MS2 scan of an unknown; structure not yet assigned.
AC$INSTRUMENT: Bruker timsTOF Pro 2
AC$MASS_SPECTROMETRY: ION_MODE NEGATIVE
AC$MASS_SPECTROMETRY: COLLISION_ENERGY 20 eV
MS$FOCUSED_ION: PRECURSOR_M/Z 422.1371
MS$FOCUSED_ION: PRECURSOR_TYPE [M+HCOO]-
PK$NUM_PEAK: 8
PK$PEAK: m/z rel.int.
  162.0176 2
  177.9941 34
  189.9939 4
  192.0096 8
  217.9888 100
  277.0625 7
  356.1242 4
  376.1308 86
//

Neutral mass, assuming [M+HCOO]-: 422.1371 - 44.9982 = 377.1389 Da.
10 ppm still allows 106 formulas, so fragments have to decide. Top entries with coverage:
C15H25Cl2N5O2 +1.0 ppm, 100%
C16H22F3N3O2S +1.1 ppm, 100%
C14H19N9O2S +1.7 ppm, 100%
Fragments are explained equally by C16H22F3N3O2S and C15H25Cl2N5O2; identified formula C16H22F3N3O2S (+1.1 ppm, RDBE 6).
Given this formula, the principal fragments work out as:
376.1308 C16H21F3N3O2S-, loss of formic acid from the adduct (CH2O2)
356.1242 C16H20F2N3O2S-, loss of CH3FO2
277.0625 C11H12F3N2OS-, loss of C6H11NO3
217.9888 C8H3F3NOS-, loss of C9H20N2O3
192.0096 C7H5F3NS-, loss of C10H18N2O4
189.9939 C7H3F3NS-, loss of C10H20N2O4
177.9941 C6H3F3NS-, loss of C11H20N2O4
Each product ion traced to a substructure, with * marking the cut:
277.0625 *CN(CC)C(=O)CSc1ccc(C(F)(F)F)cn1
217.9888 *C(=O)CSc1ccc(C(F)(F)F)cn1
192.0096 *CSc1ccc(C(F)(F)F)cn1
189.9939 *CSc1ccc(C(F)(F)F)cn1
So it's CCN(CC(=O)NC(C)(C)C)C(=O)CSc1ccc(C(F)(F)F)cn1, which fits C16H22F3N3O2S.
